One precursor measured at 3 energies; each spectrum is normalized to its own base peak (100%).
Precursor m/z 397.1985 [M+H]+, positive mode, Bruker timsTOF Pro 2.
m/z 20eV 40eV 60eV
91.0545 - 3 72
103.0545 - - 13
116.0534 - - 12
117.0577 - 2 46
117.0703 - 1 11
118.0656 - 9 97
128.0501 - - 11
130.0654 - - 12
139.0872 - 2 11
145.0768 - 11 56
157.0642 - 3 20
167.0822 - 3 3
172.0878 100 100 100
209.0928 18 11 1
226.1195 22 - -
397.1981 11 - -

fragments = 226.1195 C10H16N3O3+; 209.0928 C10H13N2O3+; 172.0878 C10H10N3+; 157.0642 C11H9O+; 139.0872 C7H11N2O+; 130.0654 C9H8N+; 128.0501 C9H6N+; 118.0656 C8H8N+
formula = C20H24N6O3
name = 3-{2,4-dioxo-1,3-diazaspiro[4.4]nonan-3-yl}-N-{1-[4-(1H-1,2,4-triazol-1-yl)phenyl]ethyl}propanamide
smiles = CC(NC(=O)CCN1C(=O)NC2(CCCC2)C1=O)c1ccc(-n2cncn2)cc1
